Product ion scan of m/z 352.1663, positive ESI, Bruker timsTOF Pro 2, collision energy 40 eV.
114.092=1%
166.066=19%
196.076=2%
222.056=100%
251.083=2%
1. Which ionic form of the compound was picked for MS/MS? [M+H]+
2. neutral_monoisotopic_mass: 351.1583
3. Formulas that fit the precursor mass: C17H22FN3O4 (-1.2 ppm), C20H21N3O3 (+2.1 ppm), C14H26ClN3O5 (+8.3 ppm); 51 CHNOPSFCl formulas within 10 ppm
4. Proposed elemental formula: C20H21N3O3
5. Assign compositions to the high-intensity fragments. 222.056 C14H8NO2+; 166.066 C12H8N+
6. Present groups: amide; benzene ring
7. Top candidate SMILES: CC(C)NC(=O)CCNC(=O)c1ccc2nc(-c3ccccc3)oc2c1
